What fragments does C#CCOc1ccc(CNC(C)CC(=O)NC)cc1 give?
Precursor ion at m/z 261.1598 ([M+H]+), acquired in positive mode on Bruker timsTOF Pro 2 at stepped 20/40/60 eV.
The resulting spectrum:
strong (>30%): 115.0546 [C9H7+] 145.0652 [C10H9O+]
medium (5-30%): 91.0547 [C7H7+] 107.0496 [C7H7O+] 117.0700 [C9H9+]
Ion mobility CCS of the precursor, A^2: 166.9
